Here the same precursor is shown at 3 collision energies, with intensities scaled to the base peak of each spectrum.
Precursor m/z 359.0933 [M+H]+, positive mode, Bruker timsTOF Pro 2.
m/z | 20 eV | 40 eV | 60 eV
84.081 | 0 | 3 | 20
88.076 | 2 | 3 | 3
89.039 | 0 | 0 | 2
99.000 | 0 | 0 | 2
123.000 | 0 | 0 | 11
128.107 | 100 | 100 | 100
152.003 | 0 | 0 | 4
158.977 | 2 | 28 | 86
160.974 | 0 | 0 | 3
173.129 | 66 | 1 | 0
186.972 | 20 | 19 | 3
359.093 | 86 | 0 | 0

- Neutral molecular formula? C16H20Cl2N2O3
- Structure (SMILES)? O1CC(NC(=O)C(C)(C)N2CCOCC2)c2ccc(Cl)c(Cl)c21
